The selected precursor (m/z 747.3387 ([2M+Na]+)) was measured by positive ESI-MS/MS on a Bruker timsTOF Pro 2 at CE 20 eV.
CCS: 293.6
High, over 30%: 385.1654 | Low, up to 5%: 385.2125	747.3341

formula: C21H22N4O2
